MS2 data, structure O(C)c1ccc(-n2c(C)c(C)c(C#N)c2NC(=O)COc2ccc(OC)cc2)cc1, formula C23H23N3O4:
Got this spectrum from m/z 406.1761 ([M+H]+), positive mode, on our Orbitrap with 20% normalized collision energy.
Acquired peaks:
**Intense, above 30% of base peak** 122.0598	137.0596	242.1287	254.1286	282.1238	283.1316	378.1806	406.1759
**Moderate, 5-30%** 109.0647	121.0647	225.1017	240.1133	255.1365	388.1647
**Faint, below 5%** 241.1208
